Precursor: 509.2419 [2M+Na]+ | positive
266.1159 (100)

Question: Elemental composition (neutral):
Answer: C15H17NO2
Question: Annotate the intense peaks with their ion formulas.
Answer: 266.1159 C15H17NNaO2+
Question: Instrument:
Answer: Bruker timsTOF Pro 2
Question: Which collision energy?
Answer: 20 eV
Question: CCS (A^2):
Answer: 226.3
